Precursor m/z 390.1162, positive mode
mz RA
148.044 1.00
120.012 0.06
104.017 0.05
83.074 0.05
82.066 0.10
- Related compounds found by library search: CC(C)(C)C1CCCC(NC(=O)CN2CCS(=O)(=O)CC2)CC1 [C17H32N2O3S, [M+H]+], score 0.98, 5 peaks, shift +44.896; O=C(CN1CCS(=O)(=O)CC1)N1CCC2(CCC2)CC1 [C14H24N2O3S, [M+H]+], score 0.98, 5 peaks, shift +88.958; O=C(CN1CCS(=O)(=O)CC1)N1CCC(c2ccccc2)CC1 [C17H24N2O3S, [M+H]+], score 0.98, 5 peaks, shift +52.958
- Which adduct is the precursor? [M+H]+
- Which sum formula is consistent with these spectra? C15H23N3O5S2
- Annotate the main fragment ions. 148.044 C5H10NO2S+, 120.012 C3H6NO2S+, 82.066 C5H8N+
- SMILES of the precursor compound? Cc1ccc(NC(=O)CN2CCS(=O)(=O)CC2)cc1S(=O)(=O)N(C)C
- Molecule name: N-[3-(dimethylsulfamoyl)-4-methylphenyl]-2-(1,1-dioxo-1lambda6-thiomorpholin-4-yl)acetamide
- Which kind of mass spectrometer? Bruker timsTOF Pro 2
- CE: 60 eV
- Collision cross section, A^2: 194.1
